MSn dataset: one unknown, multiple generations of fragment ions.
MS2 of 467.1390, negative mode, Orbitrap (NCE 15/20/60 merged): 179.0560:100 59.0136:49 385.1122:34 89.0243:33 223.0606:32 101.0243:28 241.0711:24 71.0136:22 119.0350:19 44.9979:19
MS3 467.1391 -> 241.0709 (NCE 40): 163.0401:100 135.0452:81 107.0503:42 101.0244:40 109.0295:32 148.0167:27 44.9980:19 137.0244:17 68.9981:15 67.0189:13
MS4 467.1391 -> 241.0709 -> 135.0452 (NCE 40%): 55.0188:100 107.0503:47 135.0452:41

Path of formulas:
C18H27O14- -(C7H14O8)-> C11H13O6- -(C3H6O4)-> C8H7O2-
{"adduct": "[M+HCOO]-", "formula": "C17H26O12", "np_class": "Terpenoids / Monoterpenoids", "name": "Lamiide", "smiles": "COC(=O)C1=COC(OC2OC(CO)C(O)C(O)C2O)C2C1(O)CC(O)C2(C)O", "reported_from": "Phyla dulcis, Phlomis linearis, Phlomis aurea and 17 more"}
